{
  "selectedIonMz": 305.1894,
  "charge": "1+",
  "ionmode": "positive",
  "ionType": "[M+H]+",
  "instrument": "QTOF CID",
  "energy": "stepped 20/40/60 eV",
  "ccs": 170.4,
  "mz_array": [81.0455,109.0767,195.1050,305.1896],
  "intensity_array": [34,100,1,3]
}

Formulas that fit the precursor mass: C12H22F2N6O (-0.6 ppm), C15H21FN6 (+3.1 ppm), C9H23F3N6O2 (-4.4 ppm), C19H25FO2 (-5.7 ppm); 15 CHNOPSFCl formulas within 10 ppm
What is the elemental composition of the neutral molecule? C15H21FN6
Annotate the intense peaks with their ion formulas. 109.0767 C6H9N2+; 81.0455 C4H5N2+
Propose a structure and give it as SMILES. CCn1cc(CN2CCCN(c3ncc(F)cn3)CC2)cn1
